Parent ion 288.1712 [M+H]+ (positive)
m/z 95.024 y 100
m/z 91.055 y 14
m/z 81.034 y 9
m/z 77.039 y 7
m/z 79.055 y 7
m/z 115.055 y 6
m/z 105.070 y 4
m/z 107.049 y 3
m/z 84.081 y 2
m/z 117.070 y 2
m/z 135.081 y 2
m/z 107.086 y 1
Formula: C16H21N3O2
Diagnostic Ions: 84.081 = tetrahydropyridinium (piperidine type)
Rdbe: 8
Smiles: CCCn1nccc1C(=O)N1CCCCC1c1ccco1
Instrument: Bruker timsTOF Pro 2
Collision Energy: 60 eV
Ccs: 166.8
